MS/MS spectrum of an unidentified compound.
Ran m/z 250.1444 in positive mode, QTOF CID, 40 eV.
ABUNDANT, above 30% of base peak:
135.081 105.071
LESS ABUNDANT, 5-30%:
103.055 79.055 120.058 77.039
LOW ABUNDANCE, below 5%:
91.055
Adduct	[M+H]+
Formula	C14H19NO3
Smiles	O1CCC(C(=O)NCCc2cccc(OC)c2)C1
